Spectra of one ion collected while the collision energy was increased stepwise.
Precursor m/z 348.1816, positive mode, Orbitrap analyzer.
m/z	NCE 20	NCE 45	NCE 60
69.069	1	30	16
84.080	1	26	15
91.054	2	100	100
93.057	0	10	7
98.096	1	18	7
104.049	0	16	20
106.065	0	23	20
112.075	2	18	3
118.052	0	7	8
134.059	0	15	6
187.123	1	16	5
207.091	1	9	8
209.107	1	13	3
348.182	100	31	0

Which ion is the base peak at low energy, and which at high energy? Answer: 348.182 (C20H22N5O+) and 91.054 (C7H7+), respectively.
1. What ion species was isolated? [M+H]+
2. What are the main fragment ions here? 112.075 C6H10NO+, 91.054 C7H7+, 84.080 C5H10N+, 69.069 C5H9+
3. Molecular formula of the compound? C20H21N5O
4. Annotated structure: c1(-c2ccncc2)c(C(=O)N2CCCCC2)nnn1Cc1ccccc1
